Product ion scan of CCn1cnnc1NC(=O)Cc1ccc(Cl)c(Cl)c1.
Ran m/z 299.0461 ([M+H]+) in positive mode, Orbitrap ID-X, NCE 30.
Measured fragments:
strong (>30%): 113.0820 [C4H9N4+]
medium (5-30%): 85.0507 [C2H5N4+] 158.9761 [C7H5Cl2+]
weak (<5%): 299.0458 [C12H13Cl2N4O+]
